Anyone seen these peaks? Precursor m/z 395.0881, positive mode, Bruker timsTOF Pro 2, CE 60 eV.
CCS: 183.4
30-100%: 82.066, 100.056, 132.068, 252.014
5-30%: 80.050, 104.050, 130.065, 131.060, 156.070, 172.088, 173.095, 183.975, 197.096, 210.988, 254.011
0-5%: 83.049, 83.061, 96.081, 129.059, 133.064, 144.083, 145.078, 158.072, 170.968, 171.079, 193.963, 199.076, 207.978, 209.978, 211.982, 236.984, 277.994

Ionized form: [M+H]+. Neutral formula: C17H20BrFN4O. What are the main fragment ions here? 158.072 C9H8N3+, 144.083 C7H11FNO+, 104.050 C4H7FNO+, 100.056 C5H7FN+, 82.066 C5H8N+. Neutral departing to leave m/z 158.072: C8H13BrFNO. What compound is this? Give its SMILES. Brc1cccc(-n2nc(C)cc2NC(=O)CC2CCNCC2F)c1.
